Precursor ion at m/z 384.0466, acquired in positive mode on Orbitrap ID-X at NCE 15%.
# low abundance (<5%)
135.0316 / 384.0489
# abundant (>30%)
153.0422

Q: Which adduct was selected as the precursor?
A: [M+H]+
Q: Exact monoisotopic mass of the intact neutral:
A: 383.0392
Q: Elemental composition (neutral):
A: C15H8F7NO3
Q: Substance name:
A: Nelonemdaz
Q: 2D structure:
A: O=C(O)c1cc(NCc2c(F)c(F)c(C(F)(F)F)c(F)c2F)ccc1O
